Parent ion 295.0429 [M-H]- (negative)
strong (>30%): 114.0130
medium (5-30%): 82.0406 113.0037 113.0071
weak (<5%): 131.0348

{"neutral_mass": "296.0499", "formula": "C12H13ClN4OS", "smiles": "Cn1cnnc1SCC(=O)NCc1ccc(Cl)cc1", "instrument": "Bruker timsTOF Pro 2", "collision_energy": "40 eV", "ccs": "165.2"}
